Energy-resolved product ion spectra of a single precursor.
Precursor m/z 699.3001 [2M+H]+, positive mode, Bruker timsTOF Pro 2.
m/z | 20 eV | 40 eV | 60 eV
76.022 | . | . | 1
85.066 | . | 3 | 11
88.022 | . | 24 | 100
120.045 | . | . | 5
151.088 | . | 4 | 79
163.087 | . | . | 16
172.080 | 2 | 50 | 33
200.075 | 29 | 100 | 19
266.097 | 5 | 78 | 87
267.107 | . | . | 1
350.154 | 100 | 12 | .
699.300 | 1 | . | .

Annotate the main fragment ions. 200.075 C9H14NO2S+, 172.080 C8H14NOS+, 163.087 C9H11N2O+, 151.088 C8H11N2O+, 88.022 C3H6NS+, 85.066 C5H9O+. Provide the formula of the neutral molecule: C17H23N3O3S. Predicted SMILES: S1CC(C(=O)Nc2ccc(C(=O)NC)cc2)N(C(=O)C(C)CC)C1. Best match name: 3-(2-methylbutanoyl)-N-[4-(methylcarbamoyl)phenyl]-1,3-thiazolidine-4-carboxamide.
